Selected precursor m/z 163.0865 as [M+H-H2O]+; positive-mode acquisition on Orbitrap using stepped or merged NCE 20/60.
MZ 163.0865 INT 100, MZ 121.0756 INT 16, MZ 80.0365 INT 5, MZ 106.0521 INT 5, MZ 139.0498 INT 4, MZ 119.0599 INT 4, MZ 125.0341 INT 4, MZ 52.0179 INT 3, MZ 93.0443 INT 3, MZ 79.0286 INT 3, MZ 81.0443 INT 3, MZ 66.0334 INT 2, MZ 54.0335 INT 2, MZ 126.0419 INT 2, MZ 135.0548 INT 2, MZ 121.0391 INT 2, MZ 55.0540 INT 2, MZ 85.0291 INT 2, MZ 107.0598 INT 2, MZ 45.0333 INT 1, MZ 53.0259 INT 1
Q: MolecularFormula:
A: C9H12N2O2
Q: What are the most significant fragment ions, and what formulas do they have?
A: 121.0756 C7H9N2+; 119.0599 C7H7N2+; 106.0521 C6H6N2+; 80.0365 C4H4N2+
Q: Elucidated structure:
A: CC1CCCc2ncc(C(=O)O)n21
